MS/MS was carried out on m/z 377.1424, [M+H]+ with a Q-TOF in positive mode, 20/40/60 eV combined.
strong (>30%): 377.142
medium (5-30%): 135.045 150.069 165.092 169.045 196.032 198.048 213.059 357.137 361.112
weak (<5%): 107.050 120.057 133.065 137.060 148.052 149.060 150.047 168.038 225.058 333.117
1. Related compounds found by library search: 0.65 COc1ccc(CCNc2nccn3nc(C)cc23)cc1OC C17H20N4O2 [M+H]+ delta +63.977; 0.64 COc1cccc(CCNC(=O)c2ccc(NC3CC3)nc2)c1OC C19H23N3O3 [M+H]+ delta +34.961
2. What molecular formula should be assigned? C18H18F2N4O3
3. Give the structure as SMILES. COc1ccc(CCNC(=O)c2ccc3nnc(C(F)F)n3c2)cc1OC
4. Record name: 3-(difluoromethyl)-N-[2-(3,4-dimethoxyphenyl)ethyl]-[1,2,4]triazolo[4,3-a]pyridine-6-carboxamide
